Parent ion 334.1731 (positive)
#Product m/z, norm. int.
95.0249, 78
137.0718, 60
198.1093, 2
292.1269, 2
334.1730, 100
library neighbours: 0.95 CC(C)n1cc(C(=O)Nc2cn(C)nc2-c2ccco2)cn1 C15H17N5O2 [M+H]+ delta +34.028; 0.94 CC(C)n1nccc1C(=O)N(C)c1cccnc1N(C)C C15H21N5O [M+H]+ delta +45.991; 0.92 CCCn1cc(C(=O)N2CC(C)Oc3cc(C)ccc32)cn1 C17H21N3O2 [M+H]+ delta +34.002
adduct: [M+H]+
candidate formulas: C20H25ClFN (-0.4 ppm), C18H21F2N3O (+1.7 ppm), C15H22F3N3O2 (-1.8 ppm), C8H22F3N9S (-3.8 ppm), C12H26ClF2N3O3 (+8.2 ppm); 33 CHNOPSFCl formulas within 10 ppm
formula: C18H21F2N3O
fragments: 137.0718 C7H9N2O+; 95.0249 C4H3N2O+
rdbe: 9
groups: amide; benzene ring; piperidine; pyrazole; aryl fluoride
smiles: CC(C)n1ccc(C(=O)N2CCC(c3ccc(F)c(F)c3)CC2)n1
instrument: Bruker timsTOF Pro 2
collision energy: stepped 20/40/60 eV
ccs: 181.1
